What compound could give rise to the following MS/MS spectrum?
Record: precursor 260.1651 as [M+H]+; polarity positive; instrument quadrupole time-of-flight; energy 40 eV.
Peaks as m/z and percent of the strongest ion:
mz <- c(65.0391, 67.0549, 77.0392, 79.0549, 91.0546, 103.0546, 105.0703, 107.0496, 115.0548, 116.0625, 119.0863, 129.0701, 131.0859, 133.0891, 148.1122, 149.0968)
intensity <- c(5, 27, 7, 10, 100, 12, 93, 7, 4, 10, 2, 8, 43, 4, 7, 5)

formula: C16H21NO2
smiles: CC(c1ccccc1)C(CO)NC(=O)C1CC=CC1
